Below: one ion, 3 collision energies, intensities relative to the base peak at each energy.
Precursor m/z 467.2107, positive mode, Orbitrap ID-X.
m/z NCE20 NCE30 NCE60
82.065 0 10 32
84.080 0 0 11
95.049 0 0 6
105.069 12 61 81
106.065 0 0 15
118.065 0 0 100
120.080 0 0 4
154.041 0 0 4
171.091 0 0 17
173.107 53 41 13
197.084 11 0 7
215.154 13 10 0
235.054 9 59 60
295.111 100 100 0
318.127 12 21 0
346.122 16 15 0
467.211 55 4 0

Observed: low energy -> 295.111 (C14H19N2O3S+) base peak; high energy -> 118.065 (C8H8N+) base peak.
Precursor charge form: [M+H]+. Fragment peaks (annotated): 346.122 C17H20N3O3S+, 318.127 C16H20N3O2S+, 295.111 C14H19N2O3S+, 235.054 C11H11N2O2S+, 215.154 C14H19N2+, 197.084 C13H11NO+, 173.107 C11H13N2+, 171.091 C11H11N2+. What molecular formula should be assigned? C25H30N4O3S. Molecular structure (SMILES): Cc1nn(-c2ccccc2)c(C)c1S(=O)(=O)N1CCC(C(=O)NCCc2ccccc2)CC1.
